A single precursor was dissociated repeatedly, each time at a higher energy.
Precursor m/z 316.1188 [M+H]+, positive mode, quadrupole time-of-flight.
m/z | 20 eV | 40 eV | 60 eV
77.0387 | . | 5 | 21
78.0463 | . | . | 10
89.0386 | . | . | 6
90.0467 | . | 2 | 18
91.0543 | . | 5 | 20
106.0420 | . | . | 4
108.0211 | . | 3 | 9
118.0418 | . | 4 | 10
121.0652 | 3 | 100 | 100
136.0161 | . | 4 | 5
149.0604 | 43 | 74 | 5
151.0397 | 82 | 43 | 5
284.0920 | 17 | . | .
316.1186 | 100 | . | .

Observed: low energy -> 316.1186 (C17H18NO5+) base peak; high energy -> 121.0652 (C8H9O+) base peak.
Assign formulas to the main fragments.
284.0920 C16H14NO4+; 151.0397 C8H7O3+; 149.0604 C9H9O2+; 121.0652 C8H9O+; 118.0418 C8H6O+; 91.0543 C7H7+; 90.0467 C7H6+; 78.0463 C6H6+
Candidate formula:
C17H17NO5
Best-matching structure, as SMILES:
COC(=O)c1ccc(CNC(=O)c2cccc(OC)c2O)cc1
